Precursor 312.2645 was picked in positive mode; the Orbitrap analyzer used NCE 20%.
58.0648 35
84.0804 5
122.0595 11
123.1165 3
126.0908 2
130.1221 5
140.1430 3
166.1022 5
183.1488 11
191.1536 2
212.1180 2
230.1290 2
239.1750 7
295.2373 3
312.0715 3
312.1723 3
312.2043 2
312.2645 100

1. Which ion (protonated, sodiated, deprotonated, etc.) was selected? [M+H]+
2. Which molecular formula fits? C17H33N3O2
3. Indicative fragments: 84.0804 = tetrahydropyridinium (piperidine type)
4. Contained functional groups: secondary amine; urea; piperidine; morpholine
5. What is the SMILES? CC1CN(C(=O)NC2CC(C)(C)NC(C)(C)C2)CC(C)(C)O1
